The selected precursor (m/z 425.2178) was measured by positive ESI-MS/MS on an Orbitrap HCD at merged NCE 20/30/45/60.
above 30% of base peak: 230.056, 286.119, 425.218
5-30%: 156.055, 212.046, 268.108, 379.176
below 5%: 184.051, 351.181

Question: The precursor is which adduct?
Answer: [M+H]+
Question: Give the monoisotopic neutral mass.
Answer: 424.2111
Question: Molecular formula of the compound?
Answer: C23H28N4O4
Question: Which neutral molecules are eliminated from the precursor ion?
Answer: C2H6O (ethanol) to 379.176
Question: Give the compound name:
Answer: ETHYL 1-[5-(2-METHYLPROPYL)-4-OXO-4H,5H-PYRAZOLO[1,5-A]QUINOXALINE-2-CARBONYL]PIPERIDINE-3-CARBOXYLATE
Question: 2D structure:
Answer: CCOC(=O)C1CCCN(C(=O)c2cc3c(=O)n(CC(C)C)c4ccccc4n3n2)C1
